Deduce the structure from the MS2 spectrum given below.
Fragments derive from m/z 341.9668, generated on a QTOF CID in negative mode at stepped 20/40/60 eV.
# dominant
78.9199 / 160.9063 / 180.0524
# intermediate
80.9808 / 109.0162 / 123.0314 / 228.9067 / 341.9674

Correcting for [M-H]-, the parent compound comes out at 341.9668 + 1.0073 = 342.9741 Da.
The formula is C10H10BrN5O2S (+0.6 ppm, RDBE 8).
Key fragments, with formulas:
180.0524 C6H6N5O2-, loss of C4H3BrS
160.9063 C4H2BrS-, loss of C6H7N5O2
123.0314 C4H3N4O-, loss of C6H6BrNOS
109.0162 C3HN4O-, loss of C7H8BrNOS
80.9808 C4HS-, loss of C6H8BrN5O2
78.9199 Br-, loss of C10H9N5O2S; bromide
Matched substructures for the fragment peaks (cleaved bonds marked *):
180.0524 *C(=O)Nc1ncn(CC(=O)NC)n1
160.9063 *c1ccc(Br)s1
109.0162 *C(=O)Nc1ncn(*)n1
80.9808 *c1ccc(*)s1
Our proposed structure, c1(NC(=O)c2ccc(Br)s2)ncn(CC(=O)NC)n1, matches the formula C10H10BrN5O2S.
